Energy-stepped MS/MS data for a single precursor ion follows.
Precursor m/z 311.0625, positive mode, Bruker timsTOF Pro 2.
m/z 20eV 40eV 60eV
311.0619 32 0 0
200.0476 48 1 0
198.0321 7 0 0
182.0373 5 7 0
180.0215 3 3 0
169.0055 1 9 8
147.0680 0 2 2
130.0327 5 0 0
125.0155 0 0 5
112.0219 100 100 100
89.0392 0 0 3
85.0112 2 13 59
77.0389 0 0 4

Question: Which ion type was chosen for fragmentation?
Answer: [M+H]+
Question: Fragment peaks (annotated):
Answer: 200.0476 C9H11ClNO2+; 112.0219 C5H6NS+
Question: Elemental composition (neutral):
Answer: C14H15ClN2O2S
Question: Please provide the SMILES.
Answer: Cc1ncsc1CN(C)Cc1c(Cl)cccc1C(=O)O
